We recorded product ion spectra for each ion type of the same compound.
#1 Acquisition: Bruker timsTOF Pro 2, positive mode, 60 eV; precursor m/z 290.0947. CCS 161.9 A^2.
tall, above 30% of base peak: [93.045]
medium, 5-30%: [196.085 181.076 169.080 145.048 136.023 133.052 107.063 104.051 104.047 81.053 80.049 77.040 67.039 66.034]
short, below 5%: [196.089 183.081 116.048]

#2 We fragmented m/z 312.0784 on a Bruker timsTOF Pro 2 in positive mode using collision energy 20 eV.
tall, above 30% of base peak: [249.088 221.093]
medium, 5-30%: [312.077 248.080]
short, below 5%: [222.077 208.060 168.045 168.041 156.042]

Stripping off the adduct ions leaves 289.0874 from 290.0947 as [M+H]+, 289.0892 from 312.0784 as [M+Na]+.
FORMULA	C14H15N3O2S
FRAGMENTS	from the [M+H]+ precursor, 196.085 C12H10N3+; 133.052 C8H7NO+; 104.051 C7H6N+; 93.045 C5H5N2+; 77.040 C6H5+
SMILES	Cc1cnc(C(=O)Nc2ccccc2CS(C)=O)cn1
